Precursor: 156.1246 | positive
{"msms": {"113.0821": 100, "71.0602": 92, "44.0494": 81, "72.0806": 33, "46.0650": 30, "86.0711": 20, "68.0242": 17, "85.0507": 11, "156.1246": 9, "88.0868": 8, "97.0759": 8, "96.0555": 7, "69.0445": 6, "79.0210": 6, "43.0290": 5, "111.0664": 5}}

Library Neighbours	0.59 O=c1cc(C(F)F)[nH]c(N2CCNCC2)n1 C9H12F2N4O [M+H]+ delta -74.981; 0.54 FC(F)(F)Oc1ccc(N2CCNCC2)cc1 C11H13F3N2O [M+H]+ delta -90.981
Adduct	[M+H]+
Candidate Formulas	C6H13N5 (+1.5 ppm)
Formula	C6H13N5
Class	Aminotriazines
Smiles	CC1N=C(N)NC(N(C)C)=N1
Name	(2R)-4-N,4-N,2-trimethyl-1,2-dihydro-1,3,5-triazine-4,6-diamine
Instrument	Orbitrap ID-X
Collision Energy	45% (normalized)
